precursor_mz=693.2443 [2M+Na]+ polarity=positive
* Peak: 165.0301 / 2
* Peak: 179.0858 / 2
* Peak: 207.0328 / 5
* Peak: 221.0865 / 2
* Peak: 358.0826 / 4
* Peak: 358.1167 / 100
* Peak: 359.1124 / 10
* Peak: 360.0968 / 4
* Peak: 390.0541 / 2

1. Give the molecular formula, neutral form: C19H17N3O3
2. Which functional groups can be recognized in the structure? amide, carbamate, benzene ring, indole
3. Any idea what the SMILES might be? O=C(NCc1ccc(N2CCOC2=O)cc1)c1cc2ccccc2[nH]1
4. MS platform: Bruker timsTOF Pro 2
5. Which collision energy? 40 eV
6. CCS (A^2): 246.1
